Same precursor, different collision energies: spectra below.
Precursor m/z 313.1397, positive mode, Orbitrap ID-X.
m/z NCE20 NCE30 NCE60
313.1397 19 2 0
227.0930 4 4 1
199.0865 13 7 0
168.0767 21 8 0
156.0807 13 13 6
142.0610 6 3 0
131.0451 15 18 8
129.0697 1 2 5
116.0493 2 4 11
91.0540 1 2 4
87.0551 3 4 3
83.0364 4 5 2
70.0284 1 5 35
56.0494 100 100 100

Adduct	[M+H]+
Formula	C15H16N6O2
Smiles	O=C1NCCN1C(=O)N1CC(n2cc(-c3ccccc3)nn2)C1
